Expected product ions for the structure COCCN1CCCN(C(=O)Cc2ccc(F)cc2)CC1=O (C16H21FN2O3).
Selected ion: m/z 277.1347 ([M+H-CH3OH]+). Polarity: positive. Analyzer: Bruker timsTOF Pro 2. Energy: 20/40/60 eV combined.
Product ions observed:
70.0652  5 / 83.0285  6 / 109.0456  39 / 111.0563  5 / 112.0756  3 / 113.0710  2 / 125.0726  3 / 140.0946  43
277.1353  100
CCS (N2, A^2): 157.8
